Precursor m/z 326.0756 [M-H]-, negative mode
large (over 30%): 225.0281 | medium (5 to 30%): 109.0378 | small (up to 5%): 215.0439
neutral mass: 327.0831
formula: C14H12F3N3O3
fragments: 225.0281 C10H4F3N2O-; 215.0439 C9H6F3N2O-
smiles: C1(c2nc(-c3cc(F)c(F)c(F)c3)no2)CC(O)CN1C(C)=O
name: 1-{4-hydroxy-2-[3-(3,4,5-trifluorophenyl)-1,2,4-oxadiazol-5-yl]pyrrolidin-1-yl}ethan-1-one
instrument: Bruker timsTOF Pro 2
collision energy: 20 eV
ccs: 170.3
